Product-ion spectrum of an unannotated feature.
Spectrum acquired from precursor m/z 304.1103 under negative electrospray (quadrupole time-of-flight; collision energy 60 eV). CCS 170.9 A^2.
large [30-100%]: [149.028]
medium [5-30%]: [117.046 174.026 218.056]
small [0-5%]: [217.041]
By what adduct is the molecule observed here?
[M-H]-
Precursor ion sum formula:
C15H15FN3O3-
Fragment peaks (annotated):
217.041 C11H6FN2O2-, 149.028 C8H4FNO-
For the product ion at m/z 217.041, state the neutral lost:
C4H9NO
Best-fit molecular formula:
C15H16FN3O3
Candidate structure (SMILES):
c1c(C(=O)N2CCNC(=O)CC2)[nH]c2c(F)ccc(OC)c12
